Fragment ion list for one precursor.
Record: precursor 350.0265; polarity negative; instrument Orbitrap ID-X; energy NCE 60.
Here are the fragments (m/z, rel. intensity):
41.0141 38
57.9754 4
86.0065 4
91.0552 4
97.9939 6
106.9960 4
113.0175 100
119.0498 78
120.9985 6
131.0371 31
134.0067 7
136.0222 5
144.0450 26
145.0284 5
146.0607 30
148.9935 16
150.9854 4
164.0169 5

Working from [M-H]-: M = 350.0265 + 1.0073 = 351.0338 Da.
We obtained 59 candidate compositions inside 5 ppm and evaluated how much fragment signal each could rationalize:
C11H11F2N3O6S +0.3 ppm, 100%
C9H14ClN7O2S2 -0.3 ppm, 100%
C14H13N3O4S2 -2.8 ppm, 100%
Tie-break: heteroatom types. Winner C14H13N3O4S2 (-2.8 ppm, RDBE 10); runner-up C11H11F2N3O6S needs more element kinds.
Interpretation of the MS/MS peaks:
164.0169 C8H6NOS-, loss of C6H6N2O3S
148.9935 C7H3NOS-, loss of C7H9N2O3S
146.0607 C9H8NO-, loss of C5H4N2O3S2
131.0371 C8H5NO-, loss of C6H7N2O3S2
120.9985 C6H3NS-, loss of C8H9N2O4S
119.0498 C8H7O-, loss of C6H5N3O3S2
113.0175 C4H5N2S-, loss of C10H7NO4S
97.9939 C3H2N2S-, loss of C11H10NO4S
86.0065 C3H4NS-, loss of C11H8N2O4S
Matched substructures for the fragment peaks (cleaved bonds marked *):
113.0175 *Nc1ncc(C)s1
97.9939 *Nc1ncc(*)s1
86.0065 *c1cnc(*)s1
Annotated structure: meloxicam (C14H13N3O4S2), Cc1cnc(NC(=O)C2=C(O)c3ccccc3S(=O)(=O)N2C)s1
Positional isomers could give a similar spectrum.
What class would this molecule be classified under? Benzothiazines
